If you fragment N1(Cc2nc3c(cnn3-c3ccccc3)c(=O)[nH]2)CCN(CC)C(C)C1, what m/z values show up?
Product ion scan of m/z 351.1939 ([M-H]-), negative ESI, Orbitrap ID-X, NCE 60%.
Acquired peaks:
m (5 to 30%): 65.0142 225.0782 [C12H9N4O-] 250.0735 [C13H8N5O-] 256.0604
s (over 30%): 141.0457 184.0516 224.0704 [C12H8N4O-]
